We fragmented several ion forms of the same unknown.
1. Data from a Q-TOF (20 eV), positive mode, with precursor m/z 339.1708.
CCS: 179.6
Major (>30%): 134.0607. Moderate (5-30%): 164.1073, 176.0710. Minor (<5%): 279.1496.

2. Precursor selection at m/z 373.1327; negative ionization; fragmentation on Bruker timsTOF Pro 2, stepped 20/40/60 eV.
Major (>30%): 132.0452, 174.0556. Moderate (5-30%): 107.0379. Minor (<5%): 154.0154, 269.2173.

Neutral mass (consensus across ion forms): 338.1635 from 339.1708 as [M+H]+, 338.1633 from 373.1327 as [M+Cl]-
formula	C20H22N2O3
fragments	from the [M+H]+ precursor, 176.0710 C10H10NO2+, 164.1073 C10H14NO+, 134.0607 C8H8NO+
name	N-{2-[2-(2-ethyl-3,4-dihydro-2H-1,4-benzoxazin-4-yl)-2-oxoethyl]phenyl}acetamide
smiles	CCC1CN(C(=O)Cc2ccccc2NC(C)=O)c2ccccc2O1
